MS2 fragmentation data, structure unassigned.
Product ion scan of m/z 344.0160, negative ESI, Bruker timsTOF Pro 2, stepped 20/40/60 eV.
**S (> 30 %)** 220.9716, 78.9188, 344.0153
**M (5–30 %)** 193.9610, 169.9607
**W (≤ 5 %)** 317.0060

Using [M-H]-, the arithmetic 344.0160 + 1.0073 gives 345.0233 Da for M.
The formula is C14H12BrN5O (+2.2 ppm, RDBE 11).
Subformula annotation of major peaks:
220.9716 C9H6BrN2-, loss of C5H5N3O
78.9188 Br-, loss of C14H11N5O; bromide
Best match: Cn1cc(NC(=O)c2cnn(-c3ccc(Br)cc3)c2)cn1 [C14H12BrN5O]
